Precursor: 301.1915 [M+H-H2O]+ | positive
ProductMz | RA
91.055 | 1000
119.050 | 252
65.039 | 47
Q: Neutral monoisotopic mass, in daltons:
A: 318.1943
Q: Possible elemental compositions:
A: C18H26N2O3 (+1.4 ppm), C16H28F2N2S (+2.1 ppm), C8H24F2N8O3 (+2.7 ppm), C17H31ClO3 (-4.4 ppm), C18H29ClF2 (+6.9 ppm); 18 CHNOPSFCl formulas within 10 ppm
Q: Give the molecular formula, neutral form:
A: C18H26N2O3
Q: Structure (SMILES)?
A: c1cccc(C(=O)NC(C(=O)NCC(O)C2CC2)C(C)C)c1C
Q: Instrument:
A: Bruker timsTOF Pro 2
Q: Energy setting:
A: 60 eV
Q: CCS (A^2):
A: 175.9
